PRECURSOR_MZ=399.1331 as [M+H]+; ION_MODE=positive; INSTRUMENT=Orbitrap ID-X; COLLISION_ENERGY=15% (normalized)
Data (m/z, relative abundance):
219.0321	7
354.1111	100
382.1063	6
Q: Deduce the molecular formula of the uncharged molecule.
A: C19H19ClN6O2
Q: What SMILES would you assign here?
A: Cn1ncc2c1CCN(C(=O)c1ccc(Cn3cc(Cl)cn3)cc1)C2C(N)=O
